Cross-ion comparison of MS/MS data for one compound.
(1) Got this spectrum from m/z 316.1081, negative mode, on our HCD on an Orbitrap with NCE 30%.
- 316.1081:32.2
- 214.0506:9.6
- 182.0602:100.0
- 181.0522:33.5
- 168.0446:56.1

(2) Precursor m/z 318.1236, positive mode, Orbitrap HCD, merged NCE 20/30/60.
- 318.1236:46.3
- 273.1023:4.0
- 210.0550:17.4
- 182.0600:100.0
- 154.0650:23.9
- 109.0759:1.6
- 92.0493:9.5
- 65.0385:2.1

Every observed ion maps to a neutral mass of 317.1154 from 316.1081 as [M-H]-, 317.1163 from 318.1236 as [M+H]+.
Chemical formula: C19H15N3O2. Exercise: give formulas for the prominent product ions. from the [M-H]- precursor, 182.0602 C12H8NO-, 181.0522 C12H7NO-, 168.0446 C11H6NO-. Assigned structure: O=C(CN1C(=O)c2cccc3cccc1c23)NCc1cccnc1. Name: 2-(2-oxobenzo[cd]indol-1(2H)-yl)-N-(3-pyridinylmethyl)acetamide.
